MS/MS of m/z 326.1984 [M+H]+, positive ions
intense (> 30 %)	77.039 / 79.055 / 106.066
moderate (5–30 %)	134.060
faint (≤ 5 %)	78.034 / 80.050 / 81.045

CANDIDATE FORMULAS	C15H32FNOS2 (+0.6 ppm), C10H25ClFN9 (+1.8 ppm), C18H23N5O (+2.7 ppm), C10H27N7O3S (+4.7 ppm), C13H23F4N5 (+6.7 ppm); 21 CHNOPSFCl formulas within 10 ppm
FORMULA	C18H23N5O
RDBE	10
NAME	1-(2,6-dimethylpyridine-3-carbonyl)-N-methyl-N-[(pyrimidin-2-yl)methyl]pyrrolidin-3-amine
SMILES	Cc1ccc(C(=O)N2CCC(N(C)Cc3ncccn3)C2)c(C)n1
INSTRUMENT	Bruker timsTOF Pro 2
COLLISION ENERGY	60 eV
CCS	177.4
